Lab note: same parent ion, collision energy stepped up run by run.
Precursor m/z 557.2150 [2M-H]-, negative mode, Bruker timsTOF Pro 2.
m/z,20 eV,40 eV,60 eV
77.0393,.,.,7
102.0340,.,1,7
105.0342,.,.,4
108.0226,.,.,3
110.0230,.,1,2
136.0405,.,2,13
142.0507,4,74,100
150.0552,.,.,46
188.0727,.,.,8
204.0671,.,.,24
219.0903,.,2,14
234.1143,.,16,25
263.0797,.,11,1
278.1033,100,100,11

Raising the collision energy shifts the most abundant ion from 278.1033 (C14H16NO5-) to 142.0507 (C6H8NO3-).
fragments	278.1033 C14H16NO5-, 234.1143 C13H16NO3-, 204.0671 C11H10NO3-, 150.0552 C8H8NO2-, 142.0507 C6H8NO3-
formula	C14H17NO5
smiles	c1ccc(CNC(=O)C2CC2C(=O)O)c(OC)c1OC
